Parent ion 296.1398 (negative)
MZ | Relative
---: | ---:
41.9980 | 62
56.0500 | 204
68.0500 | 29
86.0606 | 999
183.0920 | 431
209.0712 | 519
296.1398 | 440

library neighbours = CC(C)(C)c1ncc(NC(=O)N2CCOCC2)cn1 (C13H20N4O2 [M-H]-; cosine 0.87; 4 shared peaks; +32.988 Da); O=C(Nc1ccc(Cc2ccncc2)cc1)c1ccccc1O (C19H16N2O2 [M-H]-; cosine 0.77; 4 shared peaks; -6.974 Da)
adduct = [M-H]-
formula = C17H19N3O2
fragments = 209.0712 C13H9N2O-; 183.0920 C12H11N2-; 86.0606 C4H8NO-; 56.0500 C3H6N-; 41.9980 CNO-
smiles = Cc1ccc(-c2cccnc2)cc1NC(=O)N1CCOCC1
instrument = Orbitrap ID-X
collision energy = 30% (normalized)
